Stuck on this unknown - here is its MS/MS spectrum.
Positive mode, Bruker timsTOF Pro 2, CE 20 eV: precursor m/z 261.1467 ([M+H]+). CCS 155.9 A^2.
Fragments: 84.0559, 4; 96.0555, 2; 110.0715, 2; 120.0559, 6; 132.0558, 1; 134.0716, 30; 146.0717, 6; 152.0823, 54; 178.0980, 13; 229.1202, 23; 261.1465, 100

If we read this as [M+H]+, the neutral should be 261.1467 - 1.0073 = 260.1394 Da.
formula_candidates=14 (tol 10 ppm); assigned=C12H16N6O; error=+3.3 ppm; rdbe=8
Major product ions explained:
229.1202 C11H13N6+, loss of methanol (CH4O)
178.0980 C9H12N3O+, loss of C3H5N3
152.0823 C7H10N3O+, loss of C5H7N3
146.0717 C8H8N3+, loss of C4H9N3O
134.0716 C7H8N3+, loss of C5H9N3O
120.0559 C6H6N3+, loss of C6H11N3O
84.0559 C3H6N3+, loss of C9H11N3O
Substructures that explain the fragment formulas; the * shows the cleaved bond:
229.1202 *C1CC(c2nc(C)n[nH]2)N(c2cnccn2)C1
178.0980 *C1CC(OC)CN1c1cnccn1
146.0717 *C1CC(*)N(c2cnccn2)C1
84.0559 *c1nc(C)n[nH]1
Hence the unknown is COC1CC(c2nc(C)n[nH]2)N(c2cnccn2)C1, corresponding to C12H16N6O.
